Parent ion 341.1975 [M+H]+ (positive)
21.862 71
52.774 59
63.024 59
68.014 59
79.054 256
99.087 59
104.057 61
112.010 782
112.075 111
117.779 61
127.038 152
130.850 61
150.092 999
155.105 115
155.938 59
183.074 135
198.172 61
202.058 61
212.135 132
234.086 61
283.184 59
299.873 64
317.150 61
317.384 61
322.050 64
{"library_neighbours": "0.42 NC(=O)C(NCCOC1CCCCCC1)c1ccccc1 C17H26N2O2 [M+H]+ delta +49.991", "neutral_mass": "340.1899", "candidate_formulas": "C19H24N4O2 (+0.9 ppm), C11H29ClN8S (-6.5 ppm), C11H25FN6O5 (+9.3 ppm); 38 CHNOPSFCl formulas within 10 ppm", "formula": "C19H24N4O2", "fragments": "150.092 C9H12NO+, 112.075 C6H10NO+, 63.024 C5H3+", "smiles": "COc1cc(C)c(CN2CCN(C(=O)c3ccccn3)CC2)c(C)n1", "instrument": "Bruker timsTOF Pro 2", "collision_energy": "20/40/60 eV combined", "ccs": "274.1"}
